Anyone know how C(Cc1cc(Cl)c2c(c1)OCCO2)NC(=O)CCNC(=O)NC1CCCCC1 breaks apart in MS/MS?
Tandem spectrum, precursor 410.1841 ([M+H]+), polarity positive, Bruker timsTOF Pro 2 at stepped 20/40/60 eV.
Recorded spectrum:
(100.1127 4)
(125.0160 3)
(162.0683 17)
(197.0371 100)
(197.1285 2)
(214.0635 13)
(256.0743 4)
(268.0734 6)
(285.1009 84)
(311.0805 3)
(410.1839 3)
